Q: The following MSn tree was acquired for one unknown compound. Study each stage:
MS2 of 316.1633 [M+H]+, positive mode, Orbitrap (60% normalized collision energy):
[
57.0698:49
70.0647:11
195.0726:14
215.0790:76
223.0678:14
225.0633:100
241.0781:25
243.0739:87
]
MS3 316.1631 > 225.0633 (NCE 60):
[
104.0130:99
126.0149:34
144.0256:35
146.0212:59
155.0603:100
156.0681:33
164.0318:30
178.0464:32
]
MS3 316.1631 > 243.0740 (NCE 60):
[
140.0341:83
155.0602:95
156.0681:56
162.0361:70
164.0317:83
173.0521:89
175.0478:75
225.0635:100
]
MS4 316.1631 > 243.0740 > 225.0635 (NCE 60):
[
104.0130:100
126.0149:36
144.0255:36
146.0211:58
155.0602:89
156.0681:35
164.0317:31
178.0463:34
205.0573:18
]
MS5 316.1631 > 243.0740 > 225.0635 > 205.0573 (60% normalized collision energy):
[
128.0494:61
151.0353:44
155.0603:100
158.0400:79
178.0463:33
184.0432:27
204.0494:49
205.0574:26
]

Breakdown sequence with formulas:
C15H21F3N3O+ -(C4H13NO)-> C11H8F3N2+
C15H21F3N3O+ -(C4H11N)-> C11H10F3N2O+ -(H2O)-> C11H8F3N2+ -(FH)-> C11H7F2N2+
1. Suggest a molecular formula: C15H20F3N3O
2. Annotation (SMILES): CC(C)(C)NC(=O)C1CCN(c2cccc(C(F)(F)F)n2)C1
